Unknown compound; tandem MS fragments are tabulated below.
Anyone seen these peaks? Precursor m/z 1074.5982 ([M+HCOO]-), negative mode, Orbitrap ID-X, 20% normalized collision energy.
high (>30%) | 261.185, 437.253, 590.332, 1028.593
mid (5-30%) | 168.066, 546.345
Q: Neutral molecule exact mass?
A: 1029.6025
Q: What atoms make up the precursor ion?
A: C57H88NO18-
Q: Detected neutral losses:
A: CH2O2 (formic acid from the adduct) to 1028.593
Q: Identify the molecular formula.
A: C56H87NO16
Q: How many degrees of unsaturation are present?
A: 14
Q: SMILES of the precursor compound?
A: COC1CC2CCC(C)C(O)(O2)C(=O)C(=O)N2CCCCC2C(=O)OC(C(C)CC2CCC(OC(=O)C(C)(CO)CO)C(OC)C2)CC(=O)C(C)C=C(C)C(O)C(OC)C(=O)C(C)CC(C)C=CC=CC=C1C
Q: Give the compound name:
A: Temsirolimus
